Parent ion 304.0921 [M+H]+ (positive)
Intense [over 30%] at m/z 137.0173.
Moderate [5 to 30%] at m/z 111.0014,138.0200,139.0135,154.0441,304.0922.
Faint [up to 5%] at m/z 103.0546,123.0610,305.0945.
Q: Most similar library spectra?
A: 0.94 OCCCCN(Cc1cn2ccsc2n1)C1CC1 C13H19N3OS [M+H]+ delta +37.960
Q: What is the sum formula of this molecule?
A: C15H14FN3OS
Q: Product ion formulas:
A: 137.0173 C6H5N2S+; 123.0610 C8H8F+
Q: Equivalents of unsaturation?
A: 10
Q: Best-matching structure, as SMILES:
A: O=C(CCc1ccccc1F)NCc1cn2ccsc2n1
Q: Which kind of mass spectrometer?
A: Bruker timsTOF Pro 2
Q: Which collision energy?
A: 20/40/60 eV combined
Q: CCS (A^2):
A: 162.0
